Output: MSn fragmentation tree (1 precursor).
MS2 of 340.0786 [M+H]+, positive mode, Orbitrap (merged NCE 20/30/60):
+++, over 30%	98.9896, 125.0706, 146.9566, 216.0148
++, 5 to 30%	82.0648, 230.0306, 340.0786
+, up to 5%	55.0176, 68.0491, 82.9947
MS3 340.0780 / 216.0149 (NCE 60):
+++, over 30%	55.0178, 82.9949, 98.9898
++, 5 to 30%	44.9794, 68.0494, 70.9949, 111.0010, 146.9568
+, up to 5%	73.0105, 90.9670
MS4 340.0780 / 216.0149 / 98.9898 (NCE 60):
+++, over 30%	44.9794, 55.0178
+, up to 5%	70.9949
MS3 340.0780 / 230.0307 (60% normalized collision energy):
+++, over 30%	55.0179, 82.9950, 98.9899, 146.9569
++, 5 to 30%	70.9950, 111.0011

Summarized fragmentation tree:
C14H18N3O3S2+, minus C6H8N2O gives C8H10NO2S2+
Question: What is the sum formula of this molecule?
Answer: C14H17N3O3S2
Question: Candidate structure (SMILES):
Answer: Cc1cc(C)nc(OC2CCN(S(=O)(=O)c3cccs3)C2)n1
